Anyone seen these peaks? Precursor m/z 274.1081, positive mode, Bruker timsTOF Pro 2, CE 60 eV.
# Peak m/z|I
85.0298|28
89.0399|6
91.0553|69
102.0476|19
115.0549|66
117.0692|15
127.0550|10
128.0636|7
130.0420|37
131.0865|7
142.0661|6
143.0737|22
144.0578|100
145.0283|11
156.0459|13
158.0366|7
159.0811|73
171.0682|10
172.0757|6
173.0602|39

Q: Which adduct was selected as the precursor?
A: [M+H]+
Q: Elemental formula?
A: C15H15NO4
Q: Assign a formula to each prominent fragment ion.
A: 173.0602 C11H9O2+; 144.0578 C10H8O+; 130.0420 C9H6O+; 115.0549 C9H7+; 91.0553 C7H7+
Q: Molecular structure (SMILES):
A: CCc1ccc2occ(C(=O)NC3COC(=O)C3)c2c1
Q: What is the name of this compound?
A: 5-ethyl-N-[(3S)-5-oxooxolan-3-yl]-1-benzofuran-3-carboxamide
